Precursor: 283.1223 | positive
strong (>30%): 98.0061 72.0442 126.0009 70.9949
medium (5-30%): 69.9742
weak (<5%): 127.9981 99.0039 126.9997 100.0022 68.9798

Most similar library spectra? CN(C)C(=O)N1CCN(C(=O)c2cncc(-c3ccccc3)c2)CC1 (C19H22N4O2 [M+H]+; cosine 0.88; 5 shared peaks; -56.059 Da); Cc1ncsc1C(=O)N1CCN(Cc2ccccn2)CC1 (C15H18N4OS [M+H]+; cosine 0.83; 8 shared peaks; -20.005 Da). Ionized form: [M+H]+. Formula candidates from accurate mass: C12H18N4O2S (-0.1 ppm), C11H20ClFN2O3 (+1.3 ppm), C20H14N2 (-2.4 ppm), C9H16F6N2O (-5.9 ppm), C19H19Cl (-8.9 ppm); 27 CHNOPSFCl formulas within 10 ppm. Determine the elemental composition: C12H18N4O2S. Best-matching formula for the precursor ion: C12H19N4O2S+. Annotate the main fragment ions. 126.0009 C5H4NOS+, 98.0061 C4H4NS+, 72.0442 C3H6NO+. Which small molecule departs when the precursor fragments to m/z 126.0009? C7H15N3O. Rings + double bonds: 6. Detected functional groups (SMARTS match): amide, urea, piperazine. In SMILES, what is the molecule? CN(C)C(=O)N1CCN(C(=O)c2cc(C)sn2)CC1. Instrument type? Bruker timsTOF Pro 2. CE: 60 eV. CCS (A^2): 159.2.
